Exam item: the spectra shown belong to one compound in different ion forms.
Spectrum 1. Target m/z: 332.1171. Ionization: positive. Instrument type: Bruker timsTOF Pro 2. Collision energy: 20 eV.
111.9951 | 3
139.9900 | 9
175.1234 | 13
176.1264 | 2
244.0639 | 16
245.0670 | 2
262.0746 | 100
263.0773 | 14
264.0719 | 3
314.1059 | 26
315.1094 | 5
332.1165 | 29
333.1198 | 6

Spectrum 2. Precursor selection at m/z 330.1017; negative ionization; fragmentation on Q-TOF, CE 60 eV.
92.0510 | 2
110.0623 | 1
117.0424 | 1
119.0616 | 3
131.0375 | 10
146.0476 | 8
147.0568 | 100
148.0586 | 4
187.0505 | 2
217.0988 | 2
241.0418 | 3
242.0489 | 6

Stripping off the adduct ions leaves 331.1098 from 332.1171 as [M+H]+, 331.1090 from 330.1017 as [M-H]-.
1. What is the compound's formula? C17H18ClN3O2
2. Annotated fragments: from the [M+H]+ precursor, 314.1059 C17H17ClN3O+; 262.0746 C13H13ClN3O+; 244.0639 C13H11ClN3+; 175.1234 C11H15N2+; 139.9900 C6H3ClNO+
3. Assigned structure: CCCC(=O)Nc1cccc(NC(=O)c2ccc(Cl)cn2)c1C
4. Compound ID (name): N-(3-butanamido-2-methylphenyl)-5-chloropyridine-2-carboxamide
